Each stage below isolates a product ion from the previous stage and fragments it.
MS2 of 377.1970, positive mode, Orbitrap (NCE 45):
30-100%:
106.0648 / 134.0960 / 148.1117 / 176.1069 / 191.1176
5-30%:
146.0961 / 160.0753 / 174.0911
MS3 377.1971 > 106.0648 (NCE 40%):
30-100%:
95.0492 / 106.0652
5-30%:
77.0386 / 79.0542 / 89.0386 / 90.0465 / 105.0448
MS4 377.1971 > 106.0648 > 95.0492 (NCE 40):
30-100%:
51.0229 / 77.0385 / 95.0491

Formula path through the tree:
C22H25N4O2+ -(C15H17N3O2)-> C7H8N+
- Adduct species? [M+H]+
- Formula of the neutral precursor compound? C22H24N4O2
- Give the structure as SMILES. CN(C)c1cccc(CCc2nc(C3CC(=O)N(c4ccccc4)C3)no2)c1
